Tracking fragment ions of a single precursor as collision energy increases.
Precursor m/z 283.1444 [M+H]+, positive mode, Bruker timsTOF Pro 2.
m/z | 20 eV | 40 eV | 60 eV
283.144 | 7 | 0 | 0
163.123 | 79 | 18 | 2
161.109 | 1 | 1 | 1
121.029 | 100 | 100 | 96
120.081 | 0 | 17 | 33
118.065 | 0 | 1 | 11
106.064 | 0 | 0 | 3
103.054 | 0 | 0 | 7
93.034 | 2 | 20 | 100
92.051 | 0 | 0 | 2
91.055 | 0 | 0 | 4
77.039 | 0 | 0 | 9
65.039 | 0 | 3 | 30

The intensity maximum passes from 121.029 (C7H5O2+) at low energy to 93.034 (C6H5O+) at high energy.
1. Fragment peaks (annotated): 163.123 C10H15N2+, 121.029 C7H5O2+, 120.081 C8H10N+, 118.065 C8H8N+, 93.034 C6H5O+, 65.039 C5H5+
2. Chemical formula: C17H18N2O2
3. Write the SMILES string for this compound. O=C(c1ccc(O)cc1)N1CCN(c2ccccc2)CC1
